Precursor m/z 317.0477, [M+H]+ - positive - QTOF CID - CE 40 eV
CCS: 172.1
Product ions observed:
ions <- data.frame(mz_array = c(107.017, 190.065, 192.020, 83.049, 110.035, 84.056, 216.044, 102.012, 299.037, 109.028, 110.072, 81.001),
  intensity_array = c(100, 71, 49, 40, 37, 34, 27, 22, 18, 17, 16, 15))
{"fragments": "299.037 C11H12ClN4O2S+; 216.044 C7H10N3O3S+; 190.065 C6H12N3O2S+; 110.072 C5H8N3+; 110.035 C4H4N3O+; 107.017 C3H7O2S+; 84.056 C3H6N3+; 81.001 CH5O2S+", "neutral_losses": "H2O (water) to 299.037", "formula": "C11H13ClN4O3S", "rdbe": "7", "smiles": "CS(=O)(=O)CCn1ccc(NC(=O)c2cc(Cl)c[nH]2)n1"}
